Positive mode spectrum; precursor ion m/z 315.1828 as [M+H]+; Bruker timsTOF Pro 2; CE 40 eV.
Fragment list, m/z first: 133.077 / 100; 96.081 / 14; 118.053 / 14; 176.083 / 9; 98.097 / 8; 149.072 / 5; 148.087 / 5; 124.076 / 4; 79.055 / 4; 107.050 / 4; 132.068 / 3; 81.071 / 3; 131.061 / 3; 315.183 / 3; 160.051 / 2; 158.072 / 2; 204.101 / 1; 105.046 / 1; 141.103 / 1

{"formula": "C17H22N4O2", "smiles": "CCc1cnccc1-c1noc(C(NC(C)=O)C2CCCC2)n1"}
